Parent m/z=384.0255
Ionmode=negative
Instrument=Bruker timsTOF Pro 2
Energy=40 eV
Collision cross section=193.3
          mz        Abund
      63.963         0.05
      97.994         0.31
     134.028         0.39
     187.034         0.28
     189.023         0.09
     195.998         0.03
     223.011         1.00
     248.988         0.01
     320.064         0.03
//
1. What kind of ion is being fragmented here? [M-H]-
2. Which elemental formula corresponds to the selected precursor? C15H15ClN3O3S2-
3. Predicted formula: C15H16ClN3O3S2
4. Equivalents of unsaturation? 9
5. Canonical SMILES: O=C(Nc1ncc(Cc2ccccc2Cl)s1)N1CCS(=O)(=O)CC1
